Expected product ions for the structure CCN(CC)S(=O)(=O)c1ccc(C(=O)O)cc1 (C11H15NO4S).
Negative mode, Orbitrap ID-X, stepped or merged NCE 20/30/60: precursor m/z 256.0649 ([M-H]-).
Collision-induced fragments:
(63.9620, 27%) (64.9698, 29%) (136.0435, 23%) (139.9934, 27%) (141.0014, 7%) (184.0434, 100%) (212.0745, 5%) (256.0646, 23%)
